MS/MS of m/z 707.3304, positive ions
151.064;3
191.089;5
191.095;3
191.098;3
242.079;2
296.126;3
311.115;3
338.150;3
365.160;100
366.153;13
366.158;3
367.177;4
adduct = [2M+Na]+
formula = C18H22N4O3
smiles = O=C(c1ccccc1OCC1CC1)N1CCC(O)(Cn2ccnn2)C1
instrument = Bruker timsTOF Pro 2
collision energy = 60 eV
ccs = 250.2
